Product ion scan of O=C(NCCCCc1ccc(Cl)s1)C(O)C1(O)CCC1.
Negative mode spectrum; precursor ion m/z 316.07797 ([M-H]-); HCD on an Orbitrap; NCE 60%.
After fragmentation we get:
**>30%** 74.02428 [C2H4NO2-] 101.06036 [C5H9O2-] 123.02692 [C7H7S-]
**5-30%** 41.99810 [CNO-] 71.04974 [C4H7O-] 73.02902 [C3H5O2-] 93.98779 [C5H2S-] 99.04475 [C5H7O2-] 122.01908 [C7H6S-] 152.05347 [C8H10NS-]
**<5%** 83.04990 [C5H7O-] 100.03999 [C4H6NO2-]
